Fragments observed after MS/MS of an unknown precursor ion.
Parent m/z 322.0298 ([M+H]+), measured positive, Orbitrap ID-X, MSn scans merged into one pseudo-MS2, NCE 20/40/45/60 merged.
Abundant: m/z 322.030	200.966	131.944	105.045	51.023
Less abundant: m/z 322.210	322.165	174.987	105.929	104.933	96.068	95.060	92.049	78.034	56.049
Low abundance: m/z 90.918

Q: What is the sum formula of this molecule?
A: C12H12BrN5O
Q: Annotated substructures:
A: amide, pyridine, pyrazole, aryl bromide
Q: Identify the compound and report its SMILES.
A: O=C(NN=Cc1cccnc1)c1c(Br)c(C)nn1C
